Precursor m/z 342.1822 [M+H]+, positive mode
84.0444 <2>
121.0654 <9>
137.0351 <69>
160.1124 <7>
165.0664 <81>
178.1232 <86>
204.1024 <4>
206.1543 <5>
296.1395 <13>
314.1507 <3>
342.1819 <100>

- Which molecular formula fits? C19H23N3O3
- Which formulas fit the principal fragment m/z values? 178.1232 C11H16NO+; 165.0664 C8H9N2O2+; 137.0351 C6H5N2O2+
- Write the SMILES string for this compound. CCOc1ncccc1NC(=O)N1CC(C)OC(c2ccccc2)C1
- Which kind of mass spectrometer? Bruker timsTOF Pro 2
- Energy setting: 20 eV
- Collision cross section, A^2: 189.8
